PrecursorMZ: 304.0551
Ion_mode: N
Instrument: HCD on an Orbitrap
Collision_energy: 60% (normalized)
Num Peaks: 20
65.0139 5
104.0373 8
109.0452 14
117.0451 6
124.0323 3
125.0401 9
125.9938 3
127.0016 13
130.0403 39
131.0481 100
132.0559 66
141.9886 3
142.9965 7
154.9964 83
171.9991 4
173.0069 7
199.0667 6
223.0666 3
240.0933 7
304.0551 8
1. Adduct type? [M-H]-
2. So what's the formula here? C14H12FN3O2S
3. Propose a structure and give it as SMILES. Cc1cc(F)ccc1S(=O)(=O)Nc1ccn2nccc2c1
